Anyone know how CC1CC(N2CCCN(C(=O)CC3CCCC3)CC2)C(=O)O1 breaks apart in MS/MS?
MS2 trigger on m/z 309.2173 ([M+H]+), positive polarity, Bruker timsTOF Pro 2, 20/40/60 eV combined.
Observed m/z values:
major (>30%): [199.145 [C10H19N2O2+] 309.218 [C17H29N2O3+]]
moderate (5-30%): [83.086 [C6H11+] 114.055 [C5H8NO2+] 157.098 [C7H13N2O2+] 168.139 [C10H18NO+]]
minor (<5%): [98.084 [C5H10N2+] 102.055 [C4H8NO2+] 142.087 [C7H12NO2+] 156.103 [C8H14NO2+]]
Ion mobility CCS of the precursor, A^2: 173.6
